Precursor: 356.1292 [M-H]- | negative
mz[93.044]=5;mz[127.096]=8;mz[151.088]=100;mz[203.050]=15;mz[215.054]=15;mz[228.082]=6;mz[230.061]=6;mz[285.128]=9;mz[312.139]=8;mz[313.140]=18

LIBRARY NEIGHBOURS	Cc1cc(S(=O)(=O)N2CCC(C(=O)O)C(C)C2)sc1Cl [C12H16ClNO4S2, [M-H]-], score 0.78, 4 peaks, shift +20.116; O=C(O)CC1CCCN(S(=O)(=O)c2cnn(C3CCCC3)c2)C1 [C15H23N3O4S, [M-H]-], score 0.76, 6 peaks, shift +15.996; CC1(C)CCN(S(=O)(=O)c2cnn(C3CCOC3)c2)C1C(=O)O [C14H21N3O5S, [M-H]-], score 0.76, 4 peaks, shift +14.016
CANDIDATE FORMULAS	C23H19NO3 (0.0 ppm), C15H23N3O5S (+1.8 ppm), C19H23N3S2 (+8.8 ppm); 72 CHNOPSFCl formulas within 10 ppm
FORMULA	C15H23N3O5S
FRAGMENTS	312.139 C14H22N3O3S-; 285.128 C13H21N2O3S-; 230.061 C8H12N3O3S-; 228.082 C9H14N3O2S-; 151.088 C8H11N2O-
SMILES	CCC1C(C(=O)O)CCN1S(=O)(=O)c1cnn(C2CCOCC2)c1
INSTRUMENT	Bruker timsTOF Pro 2
COLLISION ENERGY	40 eV
CCS	186.5
